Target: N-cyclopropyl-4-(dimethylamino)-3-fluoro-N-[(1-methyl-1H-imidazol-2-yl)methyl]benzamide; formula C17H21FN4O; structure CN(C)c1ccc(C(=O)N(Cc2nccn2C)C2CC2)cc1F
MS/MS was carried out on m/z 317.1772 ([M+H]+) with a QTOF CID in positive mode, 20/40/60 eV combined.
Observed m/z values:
91.0544	3
95.0608	5	C5H7N2+
97.0451	2	C6H6F+
109.0451	4	C7H6F+
110.0500	2
118.0654	2	C8H8N+
122.0404	2	C7H5FN+
123.0480	7	C7H6FN+
138.0716	9	C8H9FN+
166.0667	100	C9H9FNO+
317.1775	5	C17H22FN4O+
Collision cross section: 176.2
